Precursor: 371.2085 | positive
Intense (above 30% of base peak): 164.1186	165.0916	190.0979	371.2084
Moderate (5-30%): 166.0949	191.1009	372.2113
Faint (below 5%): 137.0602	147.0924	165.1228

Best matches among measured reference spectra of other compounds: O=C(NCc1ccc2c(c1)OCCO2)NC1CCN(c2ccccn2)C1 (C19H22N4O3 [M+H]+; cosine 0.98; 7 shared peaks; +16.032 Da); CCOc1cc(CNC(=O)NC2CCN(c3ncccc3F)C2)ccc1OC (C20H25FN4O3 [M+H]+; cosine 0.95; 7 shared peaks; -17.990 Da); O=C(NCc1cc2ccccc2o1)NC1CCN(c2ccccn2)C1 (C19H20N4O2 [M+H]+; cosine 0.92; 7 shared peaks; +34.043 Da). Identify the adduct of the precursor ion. [M+H]+. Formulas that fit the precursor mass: C20H26N4O3 (+2.0 ppm), C18H28F2N4S (+2.6 ppm), C10H24F2N10O3 (+3.1 ppm), C20H31FO3S (+9.3 ppm); 57 CHNOPSFCl formulas within 10 ppm. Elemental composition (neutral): C20H26N4O3. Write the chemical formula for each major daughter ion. 190.0979 C10H12N3O+; 165.0916 C10H13O2+; 164.1186 C9H14N3+. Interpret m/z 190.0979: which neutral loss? C10H15NO2. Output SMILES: CCOc1cc(CNC(=O)NC2CCN(c3ccccn3)C2)ccc1OC. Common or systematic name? 1-[(3-ethoxy-4-methoxyphenyl)methyl]-3-[1-(pyridin-2-yl)pyrrolidin-3-yl]urea. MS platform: Bruker timsTOF Pro 2. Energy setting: 20 eV. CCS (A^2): 181.2.
